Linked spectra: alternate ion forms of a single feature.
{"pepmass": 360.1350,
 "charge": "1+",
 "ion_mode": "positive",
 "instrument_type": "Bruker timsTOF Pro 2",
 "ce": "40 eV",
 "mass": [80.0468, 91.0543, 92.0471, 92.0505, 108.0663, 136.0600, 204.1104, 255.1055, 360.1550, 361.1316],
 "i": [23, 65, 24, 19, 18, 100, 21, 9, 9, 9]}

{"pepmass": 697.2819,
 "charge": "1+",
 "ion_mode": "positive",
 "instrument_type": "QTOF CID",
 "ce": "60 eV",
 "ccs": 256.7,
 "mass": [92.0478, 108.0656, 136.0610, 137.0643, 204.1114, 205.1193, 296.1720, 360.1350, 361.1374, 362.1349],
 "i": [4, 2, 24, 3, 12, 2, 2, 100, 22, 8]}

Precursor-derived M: 337.1458 from 360.1350 as [M+Na]+; 337.1463 from 697.2819 as [2M+Na]+.
Q: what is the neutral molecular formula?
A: C16H23N3O3S
Q: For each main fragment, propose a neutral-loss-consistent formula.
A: from the [2M+Na]+ precursor, 360.1350 C16H23N3NaO3S+, 204.1114 C9H15N3NaO+, 92.0478 C4H7NNa+
Q: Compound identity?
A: 1-(1-phenylmethanesulfonylpyrrolidine-2-carbonyl)piperazine
Q: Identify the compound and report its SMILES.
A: c1cccc(CS(=O)(=O)N2CCCC2C(=O)N2CCNCC2)c1
